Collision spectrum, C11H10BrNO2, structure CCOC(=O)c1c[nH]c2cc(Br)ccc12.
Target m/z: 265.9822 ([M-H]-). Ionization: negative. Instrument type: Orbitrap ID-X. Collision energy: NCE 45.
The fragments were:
**BIG PEAKS (over 30%)** 193.9602 [C8H5BrN-]	78.9183 [Br-]
**MID-SIZE PEAKS (5 to 30%)** 265.9812 [C11H9BrNO2-]	237.9499 [C9H5BrNO2-]	192.9524 [C8H4BrN-]
**SMALL PEAKS (up to 5%)** 219.9394 [C9H3BrNO-]
